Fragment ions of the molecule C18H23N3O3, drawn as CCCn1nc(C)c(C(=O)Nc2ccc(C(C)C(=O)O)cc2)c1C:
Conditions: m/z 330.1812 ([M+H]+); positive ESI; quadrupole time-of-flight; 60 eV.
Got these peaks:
strong [over 30%]: [123.056]
medium [5 to 30%]: [97.076 103.055 108.045 120.081]
weak [up to 5%]: [77.039 82.029 91.055 93.071 95.061 165.102]
